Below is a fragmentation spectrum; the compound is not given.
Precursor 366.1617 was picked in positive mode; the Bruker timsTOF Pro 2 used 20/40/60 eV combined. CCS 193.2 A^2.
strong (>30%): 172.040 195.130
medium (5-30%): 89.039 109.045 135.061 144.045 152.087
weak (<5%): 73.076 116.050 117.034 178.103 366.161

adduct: [M+H]+
neutral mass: 365.1540
fragments: 195.130 C11H16FN2+, 178.103 C11H13FN+, 172.040 C10H6NO2+, 152.087 C9H11FN+, 144.045 C9H6NO+, 135.061 C9H8F+, 109.045 C7H6F+, 89.039 C7H5+
diagnostic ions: 109.045 = fluorobenzyl
formula: C21H20FN3O2
smiles: O=C(c1c[nH]c(=O)c2ccccc12)N1CCNC(Cc2ccc(F)cc2)C1
